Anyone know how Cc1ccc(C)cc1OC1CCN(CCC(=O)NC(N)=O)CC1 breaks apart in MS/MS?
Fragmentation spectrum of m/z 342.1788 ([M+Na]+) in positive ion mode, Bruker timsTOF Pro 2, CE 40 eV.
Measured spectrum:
s [>30%]: m/z 218.154 [C14H20NO+]
m [5-30%]: m/z 83.062 [C4H7N2+],97.102 [C7H13+],173.085 [C11H11NO+],173.091,187.103,219.162 [C14H21NO+],244.122
